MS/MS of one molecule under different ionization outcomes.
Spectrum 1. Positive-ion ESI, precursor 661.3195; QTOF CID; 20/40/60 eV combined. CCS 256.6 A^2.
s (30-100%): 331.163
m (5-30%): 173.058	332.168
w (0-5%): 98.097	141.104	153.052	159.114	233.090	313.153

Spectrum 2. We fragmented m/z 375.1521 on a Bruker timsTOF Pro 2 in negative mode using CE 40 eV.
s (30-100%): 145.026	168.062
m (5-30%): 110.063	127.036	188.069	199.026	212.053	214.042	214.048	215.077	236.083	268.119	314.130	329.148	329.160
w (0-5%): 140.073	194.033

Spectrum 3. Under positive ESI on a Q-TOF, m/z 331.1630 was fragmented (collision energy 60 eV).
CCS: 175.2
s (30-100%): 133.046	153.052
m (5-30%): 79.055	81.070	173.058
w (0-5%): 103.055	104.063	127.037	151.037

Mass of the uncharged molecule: 330.1561 from 661.3195 as [2M+H]+; 330.1539 from 375.1521 as [M+HCOO]-; 330.1557 from 331.1630 as [M+H]+.
Question: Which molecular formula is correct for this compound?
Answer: C16H21F3N2O2
Question: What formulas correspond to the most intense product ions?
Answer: from the [M+H]+ precursor, 173.058 C9H8F3+, 81.070 C6H9+
Question: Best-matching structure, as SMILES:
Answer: CC(NC(=O)NC1CCC(O)CC1)c1ccc(C(F)(F)F)cc1
Question: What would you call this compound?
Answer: 3-[(1r,4r)-4-hydroxycyclohexyl]-1-[(1R)-1-[4-(trifluoromethyl)phenyl]ethyl]urea
